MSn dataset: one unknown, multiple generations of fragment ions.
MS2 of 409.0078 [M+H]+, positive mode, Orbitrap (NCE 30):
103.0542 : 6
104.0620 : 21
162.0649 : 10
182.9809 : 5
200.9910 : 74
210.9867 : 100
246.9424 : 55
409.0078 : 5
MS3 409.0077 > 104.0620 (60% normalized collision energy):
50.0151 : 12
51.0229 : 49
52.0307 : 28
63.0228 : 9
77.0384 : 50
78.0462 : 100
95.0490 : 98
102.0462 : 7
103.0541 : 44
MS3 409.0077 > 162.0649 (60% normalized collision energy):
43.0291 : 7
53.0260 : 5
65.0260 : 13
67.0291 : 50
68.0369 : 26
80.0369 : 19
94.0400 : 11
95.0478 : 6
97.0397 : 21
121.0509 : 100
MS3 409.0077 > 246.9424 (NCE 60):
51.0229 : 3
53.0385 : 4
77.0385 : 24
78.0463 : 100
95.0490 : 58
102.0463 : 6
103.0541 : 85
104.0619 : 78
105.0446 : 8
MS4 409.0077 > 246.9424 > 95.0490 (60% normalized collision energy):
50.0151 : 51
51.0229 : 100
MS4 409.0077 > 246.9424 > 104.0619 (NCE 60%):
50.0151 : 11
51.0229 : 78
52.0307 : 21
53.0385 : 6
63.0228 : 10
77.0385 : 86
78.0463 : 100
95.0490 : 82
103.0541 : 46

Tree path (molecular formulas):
C14H14BrN6O2S+ -(C6H6BrN6O2S)-> C8H8+
C14H14BrN6O2S+ -(C8H8BrO2S)-> C6H6N6+
C14H14BrN6O2S+ -(C6H6N6)-> C8H8BrO2S+ -(BrO2S)-> C8H8+
Formula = C14H13BrN6O2S
Smiles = CCc1cc(S(=O)(=O)Nc2ncnn2-c2ncccn2)ccc1Br
